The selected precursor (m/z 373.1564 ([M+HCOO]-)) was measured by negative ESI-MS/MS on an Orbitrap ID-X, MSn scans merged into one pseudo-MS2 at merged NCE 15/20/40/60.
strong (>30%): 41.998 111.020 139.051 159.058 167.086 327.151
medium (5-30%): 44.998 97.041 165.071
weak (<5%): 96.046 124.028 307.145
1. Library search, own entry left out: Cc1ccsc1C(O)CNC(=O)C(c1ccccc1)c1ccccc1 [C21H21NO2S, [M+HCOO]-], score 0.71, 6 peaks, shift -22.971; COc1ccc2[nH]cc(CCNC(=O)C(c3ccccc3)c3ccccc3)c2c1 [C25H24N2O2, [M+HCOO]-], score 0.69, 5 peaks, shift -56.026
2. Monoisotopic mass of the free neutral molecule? 328.1587
3. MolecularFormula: C19H21FN2O2
4. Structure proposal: CC(NC(=O)C(c1ccccc1)c1ccccc1)C(=O)NCCF
